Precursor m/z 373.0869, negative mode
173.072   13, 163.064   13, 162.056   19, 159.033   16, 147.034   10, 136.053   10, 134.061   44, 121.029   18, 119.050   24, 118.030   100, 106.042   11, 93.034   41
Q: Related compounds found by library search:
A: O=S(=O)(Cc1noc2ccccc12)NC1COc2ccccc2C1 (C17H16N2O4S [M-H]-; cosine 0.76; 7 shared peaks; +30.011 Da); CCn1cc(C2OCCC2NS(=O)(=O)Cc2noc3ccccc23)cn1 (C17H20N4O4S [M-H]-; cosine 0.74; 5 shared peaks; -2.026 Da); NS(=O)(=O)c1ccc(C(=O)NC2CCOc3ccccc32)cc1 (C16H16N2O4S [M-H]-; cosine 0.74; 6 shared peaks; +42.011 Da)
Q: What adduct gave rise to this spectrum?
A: [M-H]-
Q: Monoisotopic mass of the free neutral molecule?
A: 374.0936
Q: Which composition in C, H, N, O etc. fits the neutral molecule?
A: C18H18N2O5S
Q: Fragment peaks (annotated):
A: 162.056 C9H8NO2-; 134.061 C8H8NO-; 119.050 C8H7O-; 118.030 C7H4NO-; 93.034 C6H5O-
Q: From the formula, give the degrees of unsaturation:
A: 11
Q: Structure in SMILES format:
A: COc1cccc2c1OCC(NS(=O)(=O)Cc1noc3ccccc13)C2
Q: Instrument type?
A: Bruker timsTOF Pro 2
Q: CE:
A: 40 eV
Q: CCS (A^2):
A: 186.5
